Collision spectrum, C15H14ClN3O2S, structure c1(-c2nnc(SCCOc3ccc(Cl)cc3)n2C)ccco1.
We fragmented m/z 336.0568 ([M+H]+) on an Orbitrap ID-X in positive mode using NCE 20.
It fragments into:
strong (>30%): 336.057
medium (5-30%): 180.023 181.031 182.038
weak (<5%): 155.026 208.054
